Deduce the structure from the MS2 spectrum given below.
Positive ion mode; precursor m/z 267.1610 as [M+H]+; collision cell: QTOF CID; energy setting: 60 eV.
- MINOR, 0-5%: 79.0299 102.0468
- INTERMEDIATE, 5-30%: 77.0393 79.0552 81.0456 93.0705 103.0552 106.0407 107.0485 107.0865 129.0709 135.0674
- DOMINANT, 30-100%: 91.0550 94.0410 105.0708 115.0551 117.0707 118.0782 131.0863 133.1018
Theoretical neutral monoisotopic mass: 266.1531. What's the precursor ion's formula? C16H19N4+. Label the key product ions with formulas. 117.0707 C9H9+, 105.0708 C8H9+, 91.0550 C7H7+. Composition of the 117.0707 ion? C9H9+. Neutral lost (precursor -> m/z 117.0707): C7H10N4. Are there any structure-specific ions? 91.0550 = benzyl/tropylium, 77.0393 = phenyl. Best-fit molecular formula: C16H18N4. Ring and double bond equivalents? 10. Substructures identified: nitrile, benzene ring. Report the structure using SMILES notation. Cc1ccc(C(C)N(C)c2cnc(C#N)cn2)c(C)c1.
